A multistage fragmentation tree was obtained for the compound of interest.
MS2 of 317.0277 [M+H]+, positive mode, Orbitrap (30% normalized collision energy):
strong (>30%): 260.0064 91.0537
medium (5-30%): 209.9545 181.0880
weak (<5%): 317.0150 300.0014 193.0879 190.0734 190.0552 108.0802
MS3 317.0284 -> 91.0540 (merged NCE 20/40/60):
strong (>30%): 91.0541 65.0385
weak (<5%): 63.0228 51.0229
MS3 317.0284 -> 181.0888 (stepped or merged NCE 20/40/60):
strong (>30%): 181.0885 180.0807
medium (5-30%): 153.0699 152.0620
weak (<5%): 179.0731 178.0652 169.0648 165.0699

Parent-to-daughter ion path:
C15H14BrN2O+ -(C8H7BrN2O)-> C7H7+
C15H14BrN2O+ -(C2H3BrNO)-> C13H11N+
State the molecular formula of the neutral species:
C15H13BrN2O
Chemotaxonomic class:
Organic acids and derivatives > Carboxylic acids and derivatives > Amino acids, peptides, and analogues
Which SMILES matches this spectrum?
O=C1CNC(c2ccccc2)c2cc(Br)ccc2N1
